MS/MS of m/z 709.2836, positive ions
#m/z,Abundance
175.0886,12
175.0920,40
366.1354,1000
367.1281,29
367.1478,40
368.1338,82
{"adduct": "[2M+Na]+", "formula": "C17H21N5OS", "fragments": "366.1354 C17H21N5NaOS+", "smiles": "n1nc(CN(C)C(=O)NC2CCSc3ccccc32)n2c1CCC2", "instrument": "Bruker timsTOF Pro 2", "collision_energy": "40 eV", "ccs": "256.8"}
